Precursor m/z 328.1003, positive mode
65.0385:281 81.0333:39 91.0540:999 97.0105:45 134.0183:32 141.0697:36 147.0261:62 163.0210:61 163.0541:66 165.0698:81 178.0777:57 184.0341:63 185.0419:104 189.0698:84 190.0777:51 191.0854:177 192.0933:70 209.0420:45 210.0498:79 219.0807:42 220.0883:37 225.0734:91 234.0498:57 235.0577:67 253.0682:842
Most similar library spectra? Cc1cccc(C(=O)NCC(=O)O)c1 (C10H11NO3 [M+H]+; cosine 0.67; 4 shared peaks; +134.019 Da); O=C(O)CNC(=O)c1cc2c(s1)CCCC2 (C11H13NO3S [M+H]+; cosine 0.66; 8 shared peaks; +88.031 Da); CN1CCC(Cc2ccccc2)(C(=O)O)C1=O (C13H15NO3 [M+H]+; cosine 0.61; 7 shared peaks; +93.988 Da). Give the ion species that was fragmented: [M+H]+. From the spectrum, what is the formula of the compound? C18H17NO3S. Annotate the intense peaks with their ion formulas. 163.0210 C9H7OS+; 147.0261 C9H7S+; 134.0183 C8H6S+; 97.0105 C5H5S+; 91.0540 C7H7+. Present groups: amide, benzene ring, furan, thiophene. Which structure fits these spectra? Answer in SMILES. O=C(COCc1ccccc1)NCc1cc(-c2ccoc2)cs1. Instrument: Orbitrap ID-X, MSn scans merged into one pseudo-MS2. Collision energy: stepped or merged NCE 15/20/40/60.
